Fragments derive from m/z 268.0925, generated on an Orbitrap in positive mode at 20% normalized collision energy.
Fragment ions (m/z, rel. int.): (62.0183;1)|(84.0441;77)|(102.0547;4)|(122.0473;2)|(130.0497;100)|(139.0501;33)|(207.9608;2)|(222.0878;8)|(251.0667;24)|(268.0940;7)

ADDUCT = [M+H]+
PRECURSOR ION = C11H14N3O5+
FRAGMENTS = 139.0501 C6H7N2O2+; 130.0497 C5H8NO3+; 84.0441 C4H6NO+
FORMULA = C11H13N3O5
RDBE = 7
CLASS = Carboxylic acids and derivatives / Amino acids, peptides, and analogues
SMILES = NC(CCC(=O)Nc1ccc([N+](=O)[O-])cc1)C(=O)O
